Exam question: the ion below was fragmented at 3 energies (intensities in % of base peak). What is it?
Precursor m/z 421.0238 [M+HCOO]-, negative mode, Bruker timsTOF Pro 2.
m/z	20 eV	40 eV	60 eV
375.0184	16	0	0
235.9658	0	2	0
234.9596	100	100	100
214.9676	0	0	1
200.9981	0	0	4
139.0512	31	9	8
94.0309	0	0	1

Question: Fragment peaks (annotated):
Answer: 375.0184 C15H11ClF3N2O2S-, 234.9596 C9H3ClF3S-, 139.0512 C6H7N2O2-
Question: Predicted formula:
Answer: C15H12ClF3N2O2S
Question: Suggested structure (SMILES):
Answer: NC(=O)C1CCN(C(=O)c2sc3cc(C(F)(F)F)ccc3c2Cl)C1
